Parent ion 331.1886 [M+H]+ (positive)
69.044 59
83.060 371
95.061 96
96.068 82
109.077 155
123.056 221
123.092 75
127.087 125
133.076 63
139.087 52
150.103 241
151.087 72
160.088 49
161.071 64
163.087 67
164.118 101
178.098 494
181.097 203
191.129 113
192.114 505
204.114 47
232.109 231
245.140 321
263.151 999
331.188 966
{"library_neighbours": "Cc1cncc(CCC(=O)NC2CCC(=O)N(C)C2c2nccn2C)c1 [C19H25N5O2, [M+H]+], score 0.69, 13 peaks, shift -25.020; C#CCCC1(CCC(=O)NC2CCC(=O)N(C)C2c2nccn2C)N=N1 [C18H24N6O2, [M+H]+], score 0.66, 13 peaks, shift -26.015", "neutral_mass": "330.1804", "candidate_formulas": "C18H25F3O2 (+2.0 ppm), C16H22N6O2 (+2.7 ppm), C8H27ClN10S (-4.9 ppm), C17H27FO5 (-8.9 ppm); 37 CHNOPSFCl formulas within 10 ppm", "formula": "C16H22N6O2", "fragments": "263.151 C13H19N4O2+, 245.140 C13H17N4O+, 232.109 C12H14N3O2+, 192.114 C10H14N3O+, 178.098 C9H12N3O+, 150.103 C8H12N3+, 123.056 C6H7N2O+, 83.060 C4H7N2+", "name": "N-[(2R,3R)-1-methyl-2-(1-methyl-1H-imidazol-2-yl)-6-oxopiperidin-3-yl]-3-(1H-pyrazol-1-yl)propanamide", "smiles": "CN1C(=O)CCC(NC(=O)CCn2cccn2)C1c1nccn1C", "instrument": "Bruker timsTOF Pro 2", "collision_energy": "stepped 20/40/60 eV", "ccs": "171.5"}
